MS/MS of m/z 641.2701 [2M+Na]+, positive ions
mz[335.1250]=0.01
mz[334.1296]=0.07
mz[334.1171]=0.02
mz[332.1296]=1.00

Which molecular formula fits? C16H23NO3S
Which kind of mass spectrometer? Bruker timsTOF Pro 2
Collision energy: 40 eV
CCS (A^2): 237.7
